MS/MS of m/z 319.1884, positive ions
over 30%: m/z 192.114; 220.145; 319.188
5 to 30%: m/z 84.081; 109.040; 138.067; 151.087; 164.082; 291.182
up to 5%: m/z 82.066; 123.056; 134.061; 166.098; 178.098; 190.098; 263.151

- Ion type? [M+H]+
- What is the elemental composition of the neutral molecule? C15H22N6O2
- Tentative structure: c1c(CO)nnn1C1CCCN(c2cc(OCC)nc(C)n2)C1
- Instrument: Bruker timsTOF Pro 2
- Collision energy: stepped 20/40/60 eV
- CCS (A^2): 171.9
